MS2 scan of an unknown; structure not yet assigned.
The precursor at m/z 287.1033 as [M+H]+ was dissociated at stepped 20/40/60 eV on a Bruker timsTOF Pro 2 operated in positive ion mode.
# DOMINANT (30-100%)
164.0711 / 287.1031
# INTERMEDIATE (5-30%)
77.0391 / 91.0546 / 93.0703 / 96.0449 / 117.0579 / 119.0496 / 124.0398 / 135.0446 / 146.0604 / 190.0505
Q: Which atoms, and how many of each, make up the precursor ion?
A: C15H15N2O4+
Q: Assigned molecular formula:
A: C15H14N2O4
Q: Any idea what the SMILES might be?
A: c1(CC(=O)N2Cc3ccc(C(=O)O)cc3C2)cc(C)on1
